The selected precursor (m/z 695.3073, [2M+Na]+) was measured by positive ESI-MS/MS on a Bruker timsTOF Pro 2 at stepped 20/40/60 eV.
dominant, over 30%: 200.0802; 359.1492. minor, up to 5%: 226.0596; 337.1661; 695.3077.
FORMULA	C19H20N4O2
SMILES	N#CCCCOc1cccnc1NC(=O)NC1CCc2ccccc21
